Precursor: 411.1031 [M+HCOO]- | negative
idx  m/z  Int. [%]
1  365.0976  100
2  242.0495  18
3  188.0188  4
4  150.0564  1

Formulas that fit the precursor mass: C17H19FN2O4S (-0.2 ppm), C13H18N8OS2 (+1.1 ppm), C11H20FN6O3PS (+2.7 ppm), C15H25Cl2N2O2P (+5.0 ppm); 67 CHNOPSFCl formulas within 5 ppm
Formula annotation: C17H19FN2O4S
Give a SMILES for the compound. c1ccc(OC)cc1C(=O)NCCS(=O)(=O)NCc1ccc(F)cc1
Which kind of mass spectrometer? Orbitrap ID-X
Collision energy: NCE 20
